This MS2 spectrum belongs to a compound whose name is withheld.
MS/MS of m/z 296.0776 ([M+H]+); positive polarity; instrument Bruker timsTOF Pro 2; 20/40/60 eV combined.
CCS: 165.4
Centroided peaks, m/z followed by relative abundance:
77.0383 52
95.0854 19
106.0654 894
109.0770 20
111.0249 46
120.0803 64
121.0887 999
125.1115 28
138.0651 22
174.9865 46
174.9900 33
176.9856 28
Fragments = 121.0887 C8H11N+, 120.0803 C8H10N+, 111.0249 C6H7S+, 106.0654 C7H8N+, 77.0383 C6H5+
Diagnostic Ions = 77.0383 = phenyl
Formula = C14H17NO2S2
Smiles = CCc1ccccc1NS(=O)(=O)c1cc(C)sc1C
Name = N-(2-ethylphenyl)-2,5-dimethylthiophene-3-sulfonamide
